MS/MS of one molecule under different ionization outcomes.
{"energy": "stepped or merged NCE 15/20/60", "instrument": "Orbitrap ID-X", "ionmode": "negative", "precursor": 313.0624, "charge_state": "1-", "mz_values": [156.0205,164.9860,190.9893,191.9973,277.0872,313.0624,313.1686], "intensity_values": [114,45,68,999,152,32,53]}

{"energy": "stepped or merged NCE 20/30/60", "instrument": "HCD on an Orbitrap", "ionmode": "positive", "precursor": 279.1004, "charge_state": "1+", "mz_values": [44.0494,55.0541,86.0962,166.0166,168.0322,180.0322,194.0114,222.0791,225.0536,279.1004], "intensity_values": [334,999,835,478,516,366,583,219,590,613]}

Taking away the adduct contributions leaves 278.0930 from 313.0624 as [M+Cl]-; 278.0931 from 279.1004 as [M+H]+.
Question: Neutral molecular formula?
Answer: C13H15ClN4O
Question: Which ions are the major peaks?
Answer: from the [M+Cl]- precursor, 277.0872 C13H14ClN4O-, 191.9973 C8H3ClN3O-, 156.0205 C8H2N3O-
Question: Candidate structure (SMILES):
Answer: C1(CN(C)C(=O)Nc2ccc(Cl)c3cn[nH]c23)CC1
